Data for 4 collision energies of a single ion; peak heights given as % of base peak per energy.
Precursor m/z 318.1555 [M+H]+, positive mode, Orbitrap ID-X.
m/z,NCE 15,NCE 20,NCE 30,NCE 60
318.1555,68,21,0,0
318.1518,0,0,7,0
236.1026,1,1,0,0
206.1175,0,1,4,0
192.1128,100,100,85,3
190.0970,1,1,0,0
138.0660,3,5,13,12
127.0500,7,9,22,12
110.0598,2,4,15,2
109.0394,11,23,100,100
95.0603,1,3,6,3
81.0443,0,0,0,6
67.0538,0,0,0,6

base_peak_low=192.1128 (C10H14N3O+); base_peak_high=109.0394 (C5H5N2O+)
For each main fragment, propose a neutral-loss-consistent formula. 192.1128 C10H14N3O+, 138.0660 C6H8N3O+, 127.0500 C5H7N2O2+, 110.0598 C6H8NO+, 109.0394 C5H5N2O+. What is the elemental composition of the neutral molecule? C15H19N5O3. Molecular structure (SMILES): COc1cnc(OC2CCN(C(=O)c3cncn3C)CC2)nc1.
